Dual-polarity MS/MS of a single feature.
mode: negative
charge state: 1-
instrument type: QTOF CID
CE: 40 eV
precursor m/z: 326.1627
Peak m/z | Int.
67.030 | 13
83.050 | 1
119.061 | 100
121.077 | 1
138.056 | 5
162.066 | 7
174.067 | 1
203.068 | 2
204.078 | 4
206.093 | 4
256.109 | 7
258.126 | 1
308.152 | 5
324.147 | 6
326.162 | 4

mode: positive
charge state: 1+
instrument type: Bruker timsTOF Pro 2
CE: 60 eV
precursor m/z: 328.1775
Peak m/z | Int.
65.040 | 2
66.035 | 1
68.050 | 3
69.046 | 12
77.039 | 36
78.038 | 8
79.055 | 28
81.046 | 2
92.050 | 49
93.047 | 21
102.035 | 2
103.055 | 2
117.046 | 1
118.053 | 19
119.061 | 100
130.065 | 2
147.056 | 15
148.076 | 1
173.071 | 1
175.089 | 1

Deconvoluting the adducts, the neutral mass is 327.1700 from 326.1627 as [M-H]-, 327.1702 from 328.1775 as [M+H]+.
{"formula": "C17H21N5O2", "fragments": "from the [M+H]+ precursor, 119.061 C7H7N2+; 93.047 C5H5N2+; 92.050 C6H6N+; 79.055 C6H7+; 77.039 C6H5+", "smiles": "C1(Cn2cccn2)CC(O)C(NC(=O)c2cnc(C3CC3)nc2)C1", "name": "rac-2-cyclopropyl-N-[(1R,2R)-2-hydroxy-4-[(1H-pyrazol-1-yl)methyl]cyclopentyl]pyrimidine-5-carboxamide"}
